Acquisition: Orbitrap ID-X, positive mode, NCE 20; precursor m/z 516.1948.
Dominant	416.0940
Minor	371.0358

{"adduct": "[M+H]+", "neutral_mass": "515.1870", "formula": "C24H30ClN7O2S", "rdbe": "13", "smiles": "CN1CCN(Cc2ccc(Nc3ncc(Cl)c(Nc4ccccc4S(=O)(=O)N(C)C)n3)cc2)CC1", "name": "Dubermatinib"}
